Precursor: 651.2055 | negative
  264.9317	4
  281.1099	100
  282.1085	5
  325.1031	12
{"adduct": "[2M-H]-", "formula": "C18H15FN2O3", "fragments": "281.1099 C17H14FN2O-", "rdbe": "12", "smiles": "c1(CC(=O)O)cccc(NC(=O)Cc2c[nH]c3ccc(F)cc23)c1", "instrument": "Bruker timsTOF Pro 2", "collision_energy": "40 eV", "ccs": "284.3"}
